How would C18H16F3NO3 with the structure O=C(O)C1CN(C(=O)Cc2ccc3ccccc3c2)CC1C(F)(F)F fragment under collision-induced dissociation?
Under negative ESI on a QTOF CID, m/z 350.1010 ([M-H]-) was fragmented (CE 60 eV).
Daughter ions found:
{"mass_to_charge": [85.0085, 94.0292, 109.0264, 114.0354, 118.0471, 141.0707, 142.0304, 162.0377, 166.0661, 167.0503, 182.0447],
 "height": [5, 9, 8, 29, 18, 26, 10, 9, 100, 5, 7],
 "annotation": ["", "C5H4NO-", "C4H4F3-", "", "C5H6F2N-", "C11H9-", "", "C6H6F2NO2-", "C12H8N-", "C12H7O-", "C6H7F3NO2-"]}
